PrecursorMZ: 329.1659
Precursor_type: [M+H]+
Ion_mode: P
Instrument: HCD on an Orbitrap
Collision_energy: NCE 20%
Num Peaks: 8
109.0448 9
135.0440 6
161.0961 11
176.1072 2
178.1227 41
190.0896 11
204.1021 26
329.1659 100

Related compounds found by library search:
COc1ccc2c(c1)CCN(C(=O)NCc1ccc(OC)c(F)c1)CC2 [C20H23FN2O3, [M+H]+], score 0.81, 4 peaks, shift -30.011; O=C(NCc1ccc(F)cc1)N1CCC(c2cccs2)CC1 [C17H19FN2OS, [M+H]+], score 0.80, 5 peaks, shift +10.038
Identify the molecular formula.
C19H21FN2O2
Diagnostic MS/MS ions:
109.0448 = fluorobenzyl
Give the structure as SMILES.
COc1ccc(C2CCN(C(=O)NCc3ccc(F)cc3)C2)cc1
